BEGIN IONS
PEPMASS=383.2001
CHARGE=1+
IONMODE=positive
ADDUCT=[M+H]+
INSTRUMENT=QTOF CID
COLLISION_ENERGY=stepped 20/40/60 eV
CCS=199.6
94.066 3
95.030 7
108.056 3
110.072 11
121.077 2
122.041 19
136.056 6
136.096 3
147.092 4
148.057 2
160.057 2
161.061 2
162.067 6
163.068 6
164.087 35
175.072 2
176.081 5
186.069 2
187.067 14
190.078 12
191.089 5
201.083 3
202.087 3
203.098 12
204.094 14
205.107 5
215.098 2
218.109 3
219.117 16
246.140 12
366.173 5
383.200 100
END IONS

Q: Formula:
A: C20H23FN6O
Q: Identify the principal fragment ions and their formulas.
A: 246.140 C14H17FN3+, 204.094 C11H11FN3+, 203.098 C12H12FN2+, 190.078 C10H9FN3+, 187.067 C11H8FN2+
Q: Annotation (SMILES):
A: CCCc1c(NC2CCN(c3cnn(C)c3)C2=O)cnn1-c1ccc(F)cc1
